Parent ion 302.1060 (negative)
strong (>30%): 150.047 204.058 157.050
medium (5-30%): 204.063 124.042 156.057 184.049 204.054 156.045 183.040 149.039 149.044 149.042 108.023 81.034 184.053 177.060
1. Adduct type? [M-H]-
2. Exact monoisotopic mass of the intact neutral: 303.1132
3. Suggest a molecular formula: C14H14FN5O2
4. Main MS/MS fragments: 184.049 C10H6N3O-, 157.050 C8H5N4-, 149.044 C6H5N4O-
5. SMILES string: c1c(NC(=O)C2CCC2C(N)=O)cnn1-c1ncccc1F
6. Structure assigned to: N1-[1-(3-fluoropyridin-2-yl)-1H-pyrazol-4-yl]cyclobutane-1,2-dicarboxamide
7. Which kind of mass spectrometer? Bruker timsTOF Pro 2
8. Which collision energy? 40 eV
9. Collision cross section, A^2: 173.7
